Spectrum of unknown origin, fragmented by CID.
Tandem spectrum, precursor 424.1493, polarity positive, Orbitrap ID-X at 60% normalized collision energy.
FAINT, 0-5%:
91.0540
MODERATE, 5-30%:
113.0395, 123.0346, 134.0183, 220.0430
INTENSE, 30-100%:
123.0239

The [M+H]+ assignment implies a neutral mass of 424.1493 - 1.0073 = 423.1420 Da.
The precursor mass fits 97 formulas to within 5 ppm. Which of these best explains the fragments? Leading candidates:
C24H26NO2PS -0.4 ppm, 100%
C23H22FN3O2S +0.8 ppm, 100%
C20H23F2N3O3S -1.9 ppm, 100%
Coverage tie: C23H22FN3O2S and C24H26NO2PS. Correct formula C23H22FN3O2S, mass error +0.8 ppm, RDBE 14.
Interpreting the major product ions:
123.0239 C7H4FO+, loss of C16H19N3OS
91.0540 C7H7+, loss of C16H16FN3O2S; benzyl/tropylium
Rough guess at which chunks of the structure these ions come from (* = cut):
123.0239 *C(=O)c1ccc(F)cc1
91.0540 *Cc1ccccc1
Output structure O=C(c1ccc(F)cc1)N1CCCN(C(=O)c2csc(Cc3ccccc3)n2)CC1, formula C23H22FN3O2S.
